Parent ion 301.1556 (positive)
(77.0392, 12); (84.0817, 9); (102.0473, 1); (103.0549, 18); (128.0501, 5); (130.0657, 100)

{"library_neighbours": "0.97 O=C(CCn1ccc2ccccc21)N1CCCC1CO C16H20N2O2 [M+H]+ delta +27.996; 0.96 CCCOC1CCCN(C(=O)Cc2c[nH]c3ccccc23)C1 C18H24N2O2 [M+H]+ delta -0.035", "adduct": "[M+H]+", "neutral_mass": "300.1474", "candidate_formulas": "C11H26Cl2N4O (-0.1 ppm), C17H20N2O3 (+3.1 ppm), C12H26FO5P (-6.2 ppm), C13H26ClFO4 (-6.8 ppm); 32 CHNOPSFCl formulas within 10 ppm", "formula": "C17H20N2O3", "diagnostic_ions": "130.0657 = indolylmethyl (quinolinium), 77.0392 = phenyl", "smiles": "c1(CC(=O)N(C2CC2)C(C)C(=O)OC)c[nH]c2ccccc12", "instrument": "Bruker timsTOF Pro 2", "collision_energy": "60 eV", "ccs": "171.4"}
